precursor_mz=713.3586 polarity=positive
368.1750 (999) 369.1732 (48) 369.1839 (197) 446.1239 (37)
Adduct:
[2M+Na]+
Which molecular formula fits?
C19H24FN3O2
Precursor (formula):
C38H48F2N6NaO4+
Peak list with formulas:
368.1750 C19H24FN3NaO2+
Instrument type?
Bruker timsTOF Pro 2
Energy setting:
20 eV
Collision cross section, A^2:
249.0
